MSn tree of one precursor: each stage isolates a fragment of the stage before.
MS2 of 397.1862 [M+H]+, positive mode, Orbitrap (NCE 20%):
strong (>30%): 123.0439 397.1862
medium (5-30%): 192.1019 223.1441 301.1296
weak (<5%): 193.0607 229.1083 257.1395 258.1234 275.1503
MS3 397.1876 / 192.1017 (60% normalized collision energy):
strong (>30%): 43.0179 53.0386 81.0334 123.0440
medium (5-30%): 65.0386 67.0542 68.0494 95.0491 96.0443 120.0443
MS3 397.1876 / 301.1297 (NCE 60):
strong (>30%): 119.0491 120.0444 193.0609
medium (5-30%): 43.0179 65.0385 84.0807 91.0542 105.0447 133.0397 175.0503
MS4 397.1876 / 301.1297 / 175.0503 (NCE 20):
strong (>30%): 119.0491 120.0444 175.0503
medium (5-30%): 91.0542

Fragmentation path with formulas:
C21H25N4O4+, minus C10H11N3O2 gives C11H14NO2+
C21H25N4O4+, minus C6H8O gives C15H17N4O3+, minus C6H10N2O gives C9H7N2O2+
- Which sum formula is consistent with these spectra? C21H24N4O4
- Structure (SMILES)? Cc1ccc(-c2cc(C(=O)N(C)C3CCN(C(=O)c4cc(C)oc4C)C3)[nH]n2)o1
